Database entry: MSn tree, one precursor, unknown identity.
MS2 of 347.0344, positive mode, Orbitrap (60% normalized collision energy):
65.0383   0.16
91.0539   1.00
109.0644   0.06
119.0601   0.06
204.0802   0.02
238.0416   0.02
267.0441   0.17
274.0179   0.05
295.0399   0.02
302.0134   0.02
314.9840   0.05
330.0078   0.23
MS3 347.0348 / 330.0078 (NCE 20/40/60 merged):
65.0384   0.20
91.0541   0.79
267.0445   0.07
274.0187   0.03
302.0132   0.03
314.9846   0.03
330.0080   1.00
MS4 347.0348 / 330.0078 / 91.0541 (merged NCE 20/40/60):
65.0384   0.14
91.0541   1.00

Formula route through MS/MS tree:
C17H13Cl2N2O2+, minus H3N gives C17H10Cl2NO2+, minus C10H3Cl2NO2 gives C7H7+
adduct	[M+H]+
formula	C17H12Cl2N2O2
smiles	Cc1ccc(N=c2oc3c(Cl)cc(Cl)cc3cc2C(N)=O)cc1
